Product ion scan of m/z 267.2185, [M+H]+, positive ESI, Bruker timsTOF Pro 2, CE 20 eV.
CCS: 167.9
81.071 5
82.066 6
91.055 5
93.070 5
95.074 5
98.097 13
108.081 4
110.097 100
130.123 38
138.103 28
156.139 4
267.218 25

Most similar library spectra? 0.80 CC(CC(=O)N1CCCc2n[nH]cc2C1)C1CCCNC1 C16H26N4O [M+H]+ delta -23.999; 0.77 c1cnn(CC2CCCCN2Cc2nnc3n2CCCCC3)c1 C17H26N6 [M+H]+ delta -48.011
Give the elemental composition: C14H26N4O
From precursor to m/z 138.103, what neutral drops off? C7H15NO
How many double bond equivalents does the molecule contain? 4
Which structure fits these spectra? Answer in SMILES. CCCn1cc(C(C)NC2CCCCC2OC)nn1
